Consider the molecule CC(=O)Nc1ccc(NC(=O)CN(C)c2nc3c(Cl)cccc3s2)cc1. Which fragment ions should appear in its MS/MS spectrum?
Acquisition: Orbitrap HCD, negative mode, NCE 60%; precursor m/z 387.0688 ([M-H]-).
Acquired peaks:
57.9751: 85, 105.0451: 28 (C6H5N2-), 131.9906: 263 (C7H2NS-), 133.0400: 324 (C7H5N2O-), 149.0711: 83 (C8H9N2O-), 167.9670: 999 (C7H3ClNS-), 175.0503: 297 (C9H7N2O2-), 181.9701: 84 (C7H3ClN2S-),
196.9936: 225
